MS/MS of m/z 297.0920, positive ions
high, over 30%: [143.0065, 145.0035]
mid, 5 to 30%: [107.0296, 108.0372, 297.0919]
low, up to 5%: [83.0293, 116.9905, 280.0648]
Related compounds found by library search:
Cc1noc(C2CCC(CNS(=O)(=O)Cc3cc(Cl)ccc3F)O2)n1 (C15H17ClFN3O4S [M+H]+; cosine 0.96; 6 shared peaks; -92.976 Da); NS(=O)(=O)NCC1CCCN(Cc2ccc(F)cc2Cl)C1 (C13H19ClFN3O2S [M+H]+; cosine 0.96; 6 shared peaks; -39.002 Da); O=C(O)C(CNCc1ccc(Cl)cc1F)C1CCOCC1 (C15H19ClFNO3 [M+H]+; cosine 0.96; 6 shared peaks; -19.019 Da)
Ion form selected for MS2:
[M+H]+
Molecule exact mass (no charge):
296.0840
Candidate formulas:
C12H21ClO4S (-0.6 ppm), C13H14ClFN4O (+2.4 ppm), C10H20N2O4S2 (-5.8 ppm); 47 CHNOPSFCl formulas within 10 ppm
Predicted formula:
C13H14ClFN4O
Precursor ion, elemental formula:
C13H15ClFN4O+
Determine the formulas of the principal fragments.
143.0065 C7H5ClF+; 108.0372 C7H5F+; 107.0296 C7H4F+
Output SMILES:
CCCc1nc(C(N)=O)nn1Cc1ccc(Cl)cc1F
Name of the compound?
1-[(4-chloro-2-fluorophenyl)methyl]-5-propyl-1H-1,2,4-triazole-3-carboxamide
Which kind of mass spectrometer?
Bruker timsTOF Pro 2
Collision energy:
20/40/60 eV combined
CCS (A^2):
167.2
